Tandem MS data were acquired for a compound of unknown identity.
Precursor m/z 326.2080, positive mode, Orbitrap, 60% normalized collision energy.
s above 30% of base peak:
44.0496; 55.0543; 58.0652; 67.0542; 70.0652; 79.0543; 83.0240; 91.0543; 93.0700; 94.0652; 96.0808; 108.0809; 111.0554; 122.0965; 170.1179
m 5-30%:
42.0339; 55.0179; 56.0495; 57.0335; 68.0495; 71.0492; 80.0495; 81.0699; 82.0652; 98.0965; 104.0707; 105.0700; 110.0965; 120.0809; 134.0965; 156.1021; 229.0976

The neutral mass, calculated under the [M+H]+ assumption, is 326.2080 - 1.0073 = 325.2007 Da.
Accurate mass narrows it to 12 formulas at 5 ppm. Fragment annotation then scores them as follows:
C9H27N9O2S -0.4 ppm, 58%
C16H27N3O4 +1.7 ppm, 98%
C17H23N7 -2.4 ppm, 77%
C19H26F3N -3.1 ppm, 77%
C10H28N7O3P +4.9 ppm, 58%
Fragment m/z 83.0240 (C3H3N2O+) is derivable from C16H27N3O4 only; C17H23N7 lacks the atoms for it.
Consensus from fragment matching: C16H27N3O4 (+1.7 ppm error, RDBE 5).
Fragments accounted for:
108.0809 C7H10N+, loss of C9H18N2O4
96.0808 C6H10N+, loss of C10H18N2O4
83.0240 C3H3N2O+, loss of C13H25NO3
70.0652 C4H8N+, loss of C12H20N2O4
44.0496 C2H6N+, loss of C14H22N2O4
Substructure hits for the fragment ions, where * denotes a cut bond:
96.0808 *CN1CCC(*)CC1
83.0240 *c1nc(C)no1
Record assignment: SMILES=OC(CO)CN1CCC(C2OCCCC2c2nc(C)no2)CC1; formula=C16H27N3O4
